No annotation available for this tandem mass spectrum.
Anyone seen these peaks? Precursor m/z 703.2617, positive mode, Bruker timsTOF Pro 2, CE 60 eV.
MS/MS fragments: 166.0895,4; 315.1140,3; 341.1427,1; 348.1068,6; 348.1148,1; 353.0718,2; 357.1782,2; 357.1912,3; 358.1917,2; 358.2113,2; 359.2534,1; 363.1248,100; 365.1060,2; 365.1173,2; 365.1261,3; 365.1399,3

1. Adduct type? [2M+Na]+
2. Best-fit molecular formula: C18H20N4OS
3. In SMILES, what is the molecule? c1cc(SC)c(OC)cc1CNc1cccc(-c2nncn2C)c1
4. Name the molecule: N-{[3-methoxy-4-(methylsulfanyl)phenyl]methyl}-3-(4-methyl-4H-1,2,4-triazol-3-yl)aniline
